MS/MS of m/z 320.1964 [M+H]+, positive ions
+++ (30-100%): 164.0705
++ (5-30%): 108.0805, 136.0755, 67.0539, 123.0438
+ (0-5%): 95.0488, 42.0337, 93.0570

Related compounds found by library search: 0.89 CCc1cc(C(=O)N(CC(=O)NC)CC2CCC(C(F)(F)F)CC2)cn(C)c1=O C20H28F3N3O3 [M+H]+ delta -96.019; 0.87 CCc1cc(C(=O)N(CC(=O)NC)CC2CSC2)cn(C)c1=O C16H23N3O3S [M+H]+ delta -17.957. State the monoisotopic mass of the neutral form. 319.1896. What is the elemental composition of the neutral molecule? C17H25N3O3. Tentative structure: CCc1cc(C(=O)N(CC(=O)NC)CC2CCC2)cn(C)c1=O. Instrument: Orbitrap ID-X. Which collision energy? NCE 60.
